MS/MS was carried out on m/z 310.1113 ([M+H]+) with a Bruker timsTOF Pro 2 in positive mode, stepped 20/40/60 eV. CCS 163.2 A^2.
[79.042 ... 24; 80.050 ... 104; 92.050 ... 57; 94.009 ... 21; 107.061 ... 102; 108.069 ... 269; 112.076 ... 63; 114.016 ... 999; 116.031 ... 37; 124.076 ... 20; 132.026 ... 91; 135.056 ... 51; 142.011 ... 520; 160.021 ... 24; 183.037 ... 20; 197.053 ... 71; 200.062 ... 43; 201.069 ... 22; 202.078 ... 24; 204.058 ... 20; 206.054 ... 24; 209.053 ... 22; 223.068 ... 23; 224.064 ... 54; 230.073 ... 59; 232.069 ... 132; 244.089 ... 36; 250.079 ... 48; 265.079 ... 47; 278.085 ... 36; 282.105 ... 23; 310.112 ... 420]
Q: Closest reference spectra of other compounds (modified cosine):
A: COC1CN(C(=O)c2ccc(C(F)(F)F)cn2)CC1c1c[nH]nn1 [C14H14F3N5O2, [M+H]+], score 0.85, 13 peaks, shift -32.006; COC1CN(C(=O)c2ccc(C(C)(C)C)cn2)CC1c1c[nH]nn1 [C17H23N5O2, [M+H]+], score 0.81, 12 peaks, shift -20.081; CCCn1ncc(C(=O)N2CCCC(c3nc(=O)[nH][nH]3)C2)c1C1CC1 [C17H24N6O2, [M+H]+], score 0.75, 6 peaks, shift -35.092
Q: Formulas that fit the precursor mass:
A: C13H13F2N5O2 (+0.9 ppm), C9H18F3NO7 (+1.6 ppm), C8H16F5N5S (-2.1 ppm); 42 CHNOPSFCl formulas within 10 ppm
Q: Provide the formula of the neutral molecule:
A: C13H13F2N5O2
Q: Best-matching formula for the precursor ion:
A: C13H14F2N5O2+
Q: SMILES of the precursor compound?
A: COC1CN(C(=O)c2ncc(F)cc2F)CC1c1c[nH]nn1
